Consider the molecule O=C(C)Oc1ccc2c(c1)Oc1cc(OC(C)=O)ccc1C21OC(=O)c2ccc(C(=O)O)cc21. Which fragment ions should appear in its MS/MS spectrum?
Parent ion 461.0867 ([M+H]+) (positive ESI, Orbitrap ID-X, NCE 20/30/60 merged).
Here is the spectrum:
# +++, >30%
377.0652 [C21H13O7+] 419.0759 [C23H15O8+]
# ++, 5-30%
461.0864 [C25H17O9+]
# +, <5%
119.0849 331.0595 [C20H11O5+] 333.0751 [C20H13O5+]
